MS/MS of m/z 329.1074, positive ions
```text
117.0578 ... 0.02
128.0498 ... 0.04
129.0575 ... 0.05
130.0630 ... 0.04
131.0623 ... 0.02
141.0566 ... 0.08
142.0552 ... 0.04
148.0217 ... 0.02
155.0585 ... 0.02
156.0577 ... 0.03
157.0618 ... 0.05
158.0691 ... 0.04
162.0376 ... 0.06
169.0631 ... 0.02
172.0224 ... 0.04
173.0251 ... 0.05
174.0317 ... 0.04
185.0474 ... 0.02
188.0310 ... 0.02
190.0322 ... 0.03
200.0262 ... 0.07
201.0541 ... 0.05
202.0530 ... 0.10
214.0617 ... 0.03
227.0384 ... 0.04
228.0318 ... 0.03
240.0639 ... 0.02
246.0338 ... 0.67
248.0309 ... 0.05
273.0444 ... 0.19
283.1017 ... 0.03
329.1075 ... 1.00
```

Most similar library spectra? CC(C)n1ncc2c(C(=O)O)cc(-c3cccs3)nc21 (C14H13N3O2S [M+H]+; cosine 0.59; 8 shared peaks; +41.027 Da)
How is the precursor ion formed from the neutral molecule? [M+H]+
Monoisotopic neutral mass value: 328.0994
Formulas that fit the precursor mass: C14H10F2N8 (+1.4 ppm), C16H16N4O2S (+2.2 ppm), C12H24O6S2 (-4.0 ppm), C10H19Cl2FN6O (+6.0 ppm), C9H19ClFN6O2P (+6.6 ppm); 73 CHNOPSFCl formulas within 10 ppm
Elemental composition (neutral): C16H16N4O2S
Structural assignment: CCC(C)n1ncc2c(C(=O)O)cc(C=Cc3cncs3)nc21
MS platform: Bruker timsTOF Pro 2
Collision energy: stepped 20/40/60 eV
Collision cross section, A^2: 191.2
